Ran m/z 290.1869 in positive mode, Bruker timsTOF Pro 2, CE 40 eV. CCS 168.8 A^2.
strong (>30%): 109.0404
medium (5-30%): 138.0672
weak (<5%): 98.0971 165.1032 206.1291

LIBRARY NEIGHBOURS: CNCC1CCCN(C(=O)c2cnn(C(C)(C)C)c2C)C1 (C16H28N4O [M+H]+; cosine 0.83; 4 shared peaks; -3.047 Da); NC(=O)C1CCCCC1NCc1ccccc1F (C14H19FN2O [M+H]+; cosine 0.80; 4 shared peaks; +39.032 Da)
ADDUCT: [M+H-NH3]+
CANDIDATE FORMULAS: C16H26N4O2 (+1.9 ppm), C14H31N2O3P (-3.5 ppm), C16H34OS2 (+3.5 ppm), C14H25F3N4 (+9.9 ppm); 12 CHNOPSFCl formulas within 10 ppm
FORMULA: C16H26N4O2
SMILES: Cc1cc(C(=O)N(CC(N)=O)C2CCCC2)nn1C(C)(C)C
